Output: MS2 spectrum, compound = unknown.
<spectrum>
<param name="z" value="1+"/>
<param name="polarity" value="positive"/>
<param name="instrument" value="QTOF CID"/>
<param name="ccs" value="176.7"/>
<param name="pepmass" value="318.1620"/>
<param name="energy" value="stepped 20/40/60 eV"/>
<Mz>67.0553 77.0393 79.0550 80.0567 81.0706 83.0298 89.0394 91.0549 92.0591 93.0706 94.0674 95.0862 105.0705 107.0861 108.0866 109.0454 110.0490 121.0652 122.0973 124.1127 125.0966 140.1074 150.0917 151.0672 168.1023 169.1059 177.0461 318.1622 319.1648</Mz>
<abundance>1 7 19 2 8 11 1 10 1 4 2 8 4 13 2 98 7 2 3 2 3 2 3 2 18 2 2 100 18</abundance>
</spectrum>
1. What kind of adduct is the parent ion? [M+H]+
2. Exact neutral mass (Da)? 317.1540
3. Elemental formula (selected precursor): C17H21FN3O2+
4. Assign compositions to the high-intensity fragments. 125.0966 C8H13O+; 109.0454 C7H6F+; 107.0861 C8H11+; 95.0862 C7H11+; 81.0706 C6H9+
5. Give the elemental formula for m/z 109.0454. C7H6F+
6. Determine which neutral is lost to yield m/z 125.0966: C9H8FN3O
7. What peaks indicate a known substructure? 109.0454 = fluorobenzyl
8. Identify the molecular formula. C17H20FN3O2
9. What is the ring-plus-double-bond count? 9
10. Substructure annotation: alcohol; aniline nitrogen; benzene ring; pyrrolidine; aryl fluoride
11. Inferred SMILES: n1oc(N2CC3CCCC3(CO)C2)nc1Cc1ccc(F)cc1
